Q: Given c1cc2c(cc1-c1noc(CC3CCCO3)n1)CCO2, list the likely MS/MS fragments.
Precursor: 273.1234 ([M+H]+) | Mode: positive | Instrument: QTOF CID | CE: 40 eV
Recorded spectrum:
strong (>30%): 71.049 161.071
medium (5-30%): 91.054 111.044 119.050 159.055 163.085
weak (<5%): 68.998 136.075 146.059 164.093
